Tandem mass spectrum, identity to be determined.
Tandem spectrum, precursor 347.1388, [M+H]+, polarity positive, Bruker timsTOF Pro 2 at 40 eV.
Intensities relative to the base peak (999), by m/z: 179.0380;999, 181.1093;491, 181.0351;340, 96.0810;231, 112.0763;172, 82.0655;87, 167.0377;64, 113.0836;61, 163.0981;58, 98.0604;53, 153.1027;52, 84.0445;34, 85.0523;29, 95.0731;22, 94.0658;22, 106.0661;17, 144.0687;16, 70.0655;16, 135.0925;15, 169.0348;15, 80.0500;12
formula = C16H19ClN6O
smiles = Cn1c(CN2CCC(O)(Cn3ccnn3)C2)nc2ccc(Cl)cc21
